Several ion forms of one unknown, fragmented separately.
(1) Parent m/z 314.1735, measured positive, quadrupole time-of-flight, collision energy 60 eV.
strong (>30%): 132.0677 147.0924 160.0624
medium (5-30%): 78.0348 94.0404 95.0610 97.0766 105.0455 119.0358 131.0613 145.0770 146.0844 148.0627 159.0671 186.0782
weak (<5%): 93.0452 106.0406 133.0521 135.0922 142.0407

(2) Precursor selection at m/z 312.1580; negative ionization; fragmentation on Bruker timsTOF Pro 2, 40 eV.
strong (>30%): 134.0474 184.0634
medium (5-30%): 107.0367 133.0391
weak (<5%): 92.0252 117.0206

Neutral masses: 313.1662 from 314.1735 as [M+H]+; 313.1653 from 312.1580 as [M-H]-.
Formula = C15H19N7O
Fragments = from the [M+H]+ precursor, 186.0782 C9H8N5+, 160.0624 C7H6N5+, 147.0924 C9H11N2+, 132.0677 C8H8N2+, 131.0613 C8H7N2+
Smiles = COC1CC(c2nc(C)c(C)[nH]2)N(c2ncnc3nc[nH]c23)C1
